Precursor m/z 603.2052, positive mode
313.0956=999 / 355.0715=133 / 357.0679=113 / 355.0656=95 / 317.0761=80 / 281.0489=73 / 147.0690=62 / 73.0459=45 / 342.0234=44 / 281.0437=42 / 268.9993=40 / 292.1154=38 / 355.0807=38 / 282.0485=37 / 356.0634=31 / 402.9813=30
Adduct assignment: [2M+Na]+. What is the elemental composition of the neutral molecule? C15H15FN2O3. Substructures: carboxylic acid, amide, benzene ring, indole, piperidine, aryl fluoride. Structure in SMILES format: O=C(O)C1CCN(C(=O)c2cc3c(F)cccc3[nH]2)CC1. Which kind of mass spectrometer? Bruker timsTOF Pro 2. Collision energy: 20/40/60 eV combined.
